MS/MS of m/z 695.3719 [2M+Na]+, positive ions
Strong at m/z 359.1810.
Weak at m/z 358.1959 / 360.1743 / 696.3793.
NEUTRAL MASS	336.1910
FORMULA	C15H24N6O3
FRAGMENTS	359.1810 C15H24N6NaO3+
INSTRUMENT	Bruker timsTOF Pro 2
COLLISION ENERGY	20 eV
CCS	253.7
